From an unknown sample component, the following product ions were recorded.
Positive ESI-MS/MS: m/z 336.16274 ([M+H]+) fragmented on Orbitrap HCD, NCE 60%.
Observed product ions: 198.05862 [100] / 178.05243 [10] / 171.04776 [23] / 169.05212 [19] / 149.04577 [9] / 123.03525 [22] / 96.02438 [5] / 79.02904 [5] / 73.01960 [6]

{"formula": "C16H19F2N5O", "smiles": "FC(F)c1nnc2ccc(N3CC4(CCOCC4)C3C3CC3)nn12"}
